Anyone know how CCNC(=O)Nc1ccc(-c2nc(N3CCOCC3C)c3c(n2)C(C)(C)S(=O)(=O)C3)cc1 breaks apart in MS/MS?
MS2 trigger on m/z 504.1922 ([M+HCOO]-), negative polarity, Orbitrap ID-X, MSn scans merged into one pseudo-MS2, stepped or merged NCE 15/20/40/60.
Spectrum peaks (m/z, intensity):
<x>458.1849 323.1863 394.2228 265.1449 387.1483 240.1133 251.1292 239.1054 263.1291</x>
<intensity>100 84 11 6 6 5 4 4 2</intensity>
